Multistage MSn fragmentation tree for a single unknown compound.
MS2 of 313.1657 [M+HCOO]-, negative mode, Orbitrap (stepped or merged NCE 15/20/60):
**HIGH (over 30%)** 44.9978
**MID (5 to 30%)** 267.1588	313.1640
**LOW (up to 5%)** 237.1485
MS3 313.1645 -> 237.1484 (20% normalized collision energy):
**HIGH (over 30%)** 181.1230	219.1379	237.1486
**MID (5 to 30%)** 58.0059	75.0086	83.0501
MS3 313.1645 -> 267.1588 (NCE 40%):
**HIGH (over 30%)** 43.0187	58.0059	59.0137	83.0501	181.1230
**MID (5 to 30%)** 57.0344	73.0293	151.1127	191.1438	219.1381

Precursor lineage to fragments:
C16H25O6- -(C2H4O3)-> C14H21O3-
C16H25O6- -(CH2O2)-> C15H23O4-
Identify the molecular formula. C15H24O4. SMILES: C1C2C(CC1(C)C)C(O)C1(O)COC(O)C13CC23C.
